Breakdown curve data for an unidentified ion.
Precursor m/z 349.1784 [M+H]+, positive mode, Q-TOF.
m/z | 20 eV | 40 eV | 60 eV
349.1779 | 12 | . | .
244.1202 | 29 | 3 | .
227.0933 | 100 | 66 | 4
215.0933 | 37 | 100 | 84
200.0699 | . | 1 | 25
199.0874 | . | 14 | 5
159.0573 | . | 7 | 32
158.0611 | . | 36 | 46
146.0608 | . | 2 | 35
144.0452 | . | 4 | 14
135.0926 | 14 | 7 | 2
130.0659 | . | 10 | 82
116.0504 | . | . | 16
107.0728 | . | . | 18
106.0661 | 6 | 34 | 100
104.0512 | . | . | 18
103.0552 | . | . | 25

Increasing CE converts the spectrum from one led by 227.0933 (C12H11N4O+) to one led by 106.0661 (C7H8N+).
{"formula": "C19H20N6O", "smiles": "Cc1ccc2c(c1)c(=O)n(C)c1nnc(CNC(C)c3cccnc3)n21"}
